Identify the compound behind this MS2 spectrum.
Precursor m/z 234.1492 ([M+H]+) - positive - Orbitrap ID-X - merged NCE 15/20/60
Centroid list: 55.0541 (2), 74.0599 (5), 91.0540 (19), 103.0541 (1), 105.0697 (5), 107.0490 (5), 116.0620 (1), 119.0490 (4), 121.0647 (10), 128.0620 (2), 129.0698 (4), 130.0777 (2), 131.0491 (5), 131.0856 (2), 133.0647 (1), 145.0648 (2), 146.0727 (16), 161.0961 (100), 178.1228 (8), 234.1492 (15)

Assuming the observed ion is [M+H]+, M is 234.1492 - 1.0073 = 233.1419 Da.
Within 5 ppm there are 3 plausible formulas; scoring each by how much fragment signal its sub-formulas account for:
C7H19N7S -1.5 ppm, 1%
C14H19NO2 +1.5 ppm, 100%
C11H20FNO3 -3.4 ppm, 4%
Fragment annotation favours C14H19NO2, with a +1.5 ppm error and RDBE of 6.
Working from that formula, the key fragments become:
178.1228 C11H16NO+, loss of C3H4O
161.0961 C11H13O+, loss of C3H7NO
146.0727 C10H10O+, loss of C4H10NO
131.0491 C9H7O+, loss of C5H13NO
121.0647 C8H9O+, loss of C6H11NO
107.0490 C7H7O+, loss of C7H13NO
105.0697 C8H9+, loss of C6H11NO2
91.0540 C7H7+, loss of C7H13NO2; benzyl/tropylium
74.0599 C3H8NO+, loss of C11H12O
The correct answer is 8-M-PDOT, C14H19NO2, SMILES O(C)c1cccc2c1CC(NC(=O)CC)CC2.
